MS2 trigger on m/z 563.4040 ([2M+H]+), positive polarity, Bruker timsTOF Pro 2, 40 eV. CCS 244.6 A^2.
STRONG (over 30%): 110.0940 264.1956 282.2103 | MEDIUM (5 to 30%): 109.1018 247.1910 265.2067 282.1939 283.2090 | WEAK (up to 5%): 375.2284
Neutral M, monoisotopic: 281.1991. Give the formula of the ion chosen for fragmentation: C32H55N2O6+. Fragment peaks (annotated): 282.2103 C16H28NO3+, 265.2067 C16H27NO2+, 264.1956 C16H26NO2+, 109.1018 C8H13+. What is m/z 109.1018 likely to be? C8H13+. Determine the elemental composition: C16H27NO3. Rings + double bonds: 4. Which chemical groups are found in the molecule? amide, alcohol, pyrrolidine. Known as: 1-(3-cyclopropyl-3-hydroxypyrrolidin-1-yl)-4-(oxan-4-yl)butan-1-one. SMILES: O=C(CCCC1CCOCC1)N1CCC(O)(C2CC2)C1.
